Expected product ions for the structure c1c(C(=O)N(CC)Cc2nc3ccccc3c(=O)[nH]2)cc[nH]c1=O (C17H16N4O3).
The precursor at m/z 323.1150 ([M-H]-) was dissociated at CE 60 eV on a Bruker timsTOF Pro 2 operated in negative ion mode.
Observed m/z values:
# M/Z	int
94.0296	0.13
116.0382	0.14
144.0323	0.15
145.0405	1.00
158.0483	0.25
159.0565	0.50
172.0514	0.18
250.0640	0.10
Ion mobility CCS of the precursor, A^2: 172.1
